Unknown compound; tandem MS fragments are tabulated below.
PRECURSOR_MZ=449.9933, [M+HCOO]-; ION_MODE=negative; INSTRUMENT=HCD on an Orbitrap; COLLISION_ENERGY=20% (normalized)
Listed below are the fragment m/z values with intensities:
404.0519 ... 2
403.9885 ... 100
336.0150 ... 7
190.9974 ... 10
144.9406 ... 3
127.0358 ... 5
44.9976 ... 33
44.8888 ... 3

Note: [M+HCOO]- assumed; M = 449.9933 - 44.9982 = 404.9951 Da.
The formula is C14H14BrF2N3O2S (-1.8 ppm, RDBE 8).
Fragments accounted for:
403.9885 C14H13BrF2N3O2S-, loss of formic acid from the adduct (CH2O2)
127.0358 C7H5F2-, loss of C8H10BrN3O4S
Structure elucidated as O=S(=O)(Cc1cc(F)ccc1F)N1CC(Cn2cc(Br)cn2)C1; its formula is C14H14BrF2N3O2S.
